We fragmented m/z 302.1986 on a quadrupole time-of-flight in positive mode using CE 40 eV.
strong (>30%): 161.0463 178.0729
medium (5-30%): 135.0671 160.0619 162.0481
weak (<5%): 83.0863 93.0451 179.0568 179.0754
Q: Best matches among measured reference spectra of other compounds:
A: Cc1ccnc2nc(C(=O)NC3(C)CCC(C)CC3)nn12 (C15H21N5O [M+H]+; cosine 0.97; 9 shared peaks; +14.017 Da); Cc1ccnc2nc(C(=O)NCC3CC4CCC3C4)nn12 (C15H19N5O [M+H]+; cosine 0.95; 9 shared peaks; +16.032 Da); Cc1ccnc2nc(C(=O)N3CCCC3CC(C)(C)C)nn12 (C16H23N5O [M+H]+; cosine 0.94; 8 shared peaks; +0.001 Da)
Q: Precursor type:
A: [M+H]+
Q: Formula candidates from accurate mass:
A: C16H23N5O (+3.5 ppm), C10H25F2N5O3 (-4.1 ppm), C16H31NS2 (+5.1 ppm), C15H27NO5 (+8.0 ppm); 10 CHNOPSFCl formulas within 10 ppm
Q: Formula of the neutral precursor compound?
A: C16H23N5O
Q: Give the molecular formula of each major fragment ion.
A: 178.0729 C7H8N5O+, 161.0463 C7H5N4O+, 160.0619 C7H6N5+, 135.0671 C6H7N4+
Q: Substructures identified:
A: amide, pyrimidine, long alkyl chain
Q: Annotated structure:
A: Cc1ccnc2nc(C(=O)NCC3CCCCCCC3)nn12
